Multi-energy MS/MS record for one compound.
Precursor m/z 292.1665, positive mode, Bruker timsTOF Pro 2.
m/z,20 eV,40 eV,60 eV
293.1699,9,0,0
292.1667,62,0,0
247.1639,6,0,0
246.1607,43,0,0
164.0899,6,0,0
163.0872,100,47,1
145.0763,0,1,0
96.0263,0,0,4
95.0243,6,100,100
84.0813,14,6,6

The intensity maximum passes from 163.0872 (C9H11N2O+) at low energy to 95.0243 (C4H3N2O+) at high energy.
adduct	[M+H]+
formula	C15H21N3O3
smiles	C1CCC(n2ccc(C(=O)N3CCCCC3C(=O)O)n2)C1
name	(2R)-1-(1-cyclopentyl-1H-pyrazole-3-carbonyl)piperidine-2-carboxylic acid
